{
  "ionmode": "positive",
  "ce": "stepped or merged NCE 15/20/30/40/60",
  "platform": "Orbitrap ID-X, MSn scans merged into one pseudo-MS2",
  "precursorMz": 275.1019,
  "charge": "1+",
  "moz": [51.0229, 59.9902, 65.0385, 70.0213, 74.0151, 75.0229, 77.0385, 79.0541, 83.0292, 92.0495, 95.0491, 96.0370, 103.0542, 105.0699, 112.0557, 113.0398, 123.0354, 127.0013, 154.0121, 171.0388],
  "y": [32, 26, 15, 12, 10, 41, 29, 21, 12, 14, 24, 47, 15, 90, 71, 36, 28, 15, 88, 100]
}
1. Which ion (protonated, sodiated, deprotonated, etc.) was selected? [M+H]+
2. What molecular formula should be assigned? C15H15FN2S
3. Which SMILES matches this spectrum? CC(NC(=S)Nc1ccc(F)cc1)c1ccccc1
